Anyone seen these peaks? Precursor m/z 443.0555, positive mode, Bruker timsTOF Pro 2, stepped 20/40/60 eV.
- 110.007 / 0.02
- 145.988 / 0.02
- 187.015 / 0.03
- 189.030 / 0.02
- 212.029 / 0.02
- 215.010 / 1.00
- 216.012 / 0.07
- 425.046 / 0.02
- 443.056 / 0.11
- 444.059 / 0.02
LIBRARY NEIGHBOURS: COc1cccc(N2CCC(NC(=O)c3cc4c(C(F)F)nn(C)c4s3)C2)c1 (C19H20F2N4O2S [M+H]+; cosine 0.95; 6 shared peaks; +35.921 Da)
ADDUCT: [M+H]+
FORMULA: C18H14ClF3N4O2S
SMILES: Cn1nc(C(F)F)c2cc(C(=O)NC3CCN(c4ccc(F)c(Cl)c4)C3=O)sc21
